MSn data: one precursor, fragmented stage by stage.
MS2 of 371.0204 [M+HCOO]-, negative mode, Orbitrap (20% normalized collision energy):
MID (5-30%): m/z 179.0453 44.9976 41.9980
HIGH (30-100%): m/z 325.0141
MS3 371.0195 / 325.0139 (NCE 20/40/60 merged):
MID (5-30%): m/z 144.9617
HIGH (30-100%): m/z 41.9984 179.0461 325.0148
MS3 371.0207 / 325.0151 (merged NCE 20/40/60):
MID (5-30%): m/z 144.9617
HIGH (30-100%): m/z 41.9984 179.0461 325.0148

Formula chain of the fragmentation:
C15H13Cl2N2O5-, minus CH2O2 gives C14H11Cl2N2O3-
C15H13Cl2N2O5-, minus CH2O2 gives C14H11Cl2N2O3-
1. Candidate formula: C14H12Cl2N2O3
2. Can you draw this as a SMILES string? O=C(NCCNC(=O)c1ccc(Cl)cc1Cl)c1ccco1
3. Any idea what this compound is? N-(2-{[(2,4-dichlorophenyl)carbonyl]amino}ethyl)furan-2-carboxamide
